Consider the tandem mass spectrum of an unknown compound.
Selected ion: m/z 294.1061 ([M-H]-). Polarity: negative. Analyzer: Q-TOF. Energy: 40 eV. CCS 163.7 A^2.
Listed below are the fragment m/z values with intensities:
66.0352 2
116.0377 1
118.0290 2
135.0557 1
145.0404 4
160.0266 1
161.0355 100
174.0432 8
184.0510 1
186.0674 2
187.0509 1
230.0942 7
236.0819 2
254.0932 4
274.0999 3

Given [M-H]-, one obtains M = 294.1061 + 1.0073 = 295.1134 Da.
10 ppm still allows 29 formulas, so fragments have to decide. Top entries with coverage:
C14H15F2N3O2 +0.5 ppm, 93%
C6H17ClF3N7O -0.5 ppm, 83%
C9H13N9O3 -2.6 ppm, 84%
Anyone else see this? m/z 230.0942 fits C12H12N3O2- from C14H15F2N3O2 but nothing from C9H13N9O3.
Top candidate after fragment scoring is C14H15F2N3O2 at +0.5 ppm with RDBE 8.
Product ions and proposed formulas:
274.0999 C14H13FN3O2-, loss of hydrogen fluoride (FH)
254.0932 C14H12N3O2-, loss of F2H2
230.0942 C12H12N3O2-, loss of C2H2F2
145.0404 C8H5N2O-, loss of C6H9F2NO
Candidate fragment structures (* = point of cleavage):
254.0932 *C1(*)CC(Nc2nc3ccccc3c(=O)n2CCO)C1
145.0404 *c1nc2ccccc2c(=O)n1*
These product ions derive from OCCn1c(NC2CC(F)(F)C2)nc2ccccc2c1=O, molecular formula C14H15F2N3O2.
